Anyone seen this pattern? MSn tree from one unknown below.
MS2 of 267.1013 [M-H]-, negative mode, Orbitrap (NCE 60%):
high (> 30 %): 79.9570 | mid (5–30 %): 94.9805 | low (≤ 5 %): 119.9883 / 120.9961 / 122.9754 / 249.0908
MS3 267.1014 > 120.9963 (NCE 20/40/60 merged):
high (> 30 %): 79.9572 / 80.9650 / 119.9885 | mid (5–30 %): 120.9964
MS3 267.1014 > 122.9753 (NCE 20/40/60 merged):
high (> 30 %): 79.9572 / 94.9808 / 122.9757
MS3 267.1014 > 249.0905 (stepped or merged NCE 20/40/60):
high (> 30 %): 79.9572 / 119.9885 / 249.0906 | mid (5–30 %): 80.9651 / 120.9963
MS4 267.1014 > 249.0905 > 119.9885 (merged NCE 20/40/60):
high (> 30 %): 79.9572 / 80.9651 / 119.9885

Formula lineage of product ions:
C9H19N2O5S- -(C6H14N2O2)-> C3H5O3S-
C9H19N2O5S- -(C7H16N2O)-> C2H3O4S-
C9H19N2O5S- -(H2O)-> C9H17N2O4S- -(C6H13N2O)-> C3H4O3S-
Formula	C9H20N2O5S
Class	Piperazines
Smiles	O=S(=O)(O)CC(O)CN1CCN(CCO)CC1
Name	HEPPSO
